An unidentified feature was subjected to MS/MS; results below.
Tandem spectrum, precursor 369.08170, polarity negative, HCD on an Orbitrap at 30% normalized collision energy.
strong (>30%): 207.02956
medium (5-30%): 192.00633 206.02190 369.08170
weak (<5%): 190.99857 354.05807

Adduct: [M-H]-
Neutral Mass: 370.0900
Formula: C16H18O10
Np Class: Shikimates and Phenylpropanoids; Coumarins
Smiles: COc1cc2ccc(=O)oc2c(OC2OC(CO)C(O)C(O)C2O)c1O
Name: Fraxin
Reported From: Fraxinus ornus, Fraxinus longicuspis, Fraxinus excelsior, Parthenocissus tricuspidata and others
